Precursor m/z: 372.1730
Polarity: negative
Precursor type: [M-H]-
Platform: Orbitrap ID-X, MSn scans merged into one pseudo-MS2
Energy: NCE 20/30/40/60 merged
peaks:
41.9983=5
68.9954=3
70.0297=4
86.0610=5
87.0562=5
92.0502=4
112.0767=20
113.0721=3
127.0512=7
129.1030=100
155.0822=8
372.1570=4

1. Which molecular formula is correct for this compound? C20H24FN3O3
2. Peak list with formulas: 155.0822 C7H11N2O2-; 129.1030 C6H13N2O-; 112.0767 C6H10NO-
3. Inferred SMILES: CCCNC(=O)C(C)NC(=O)NCc1cccc(Oc2ccccc2F)c1
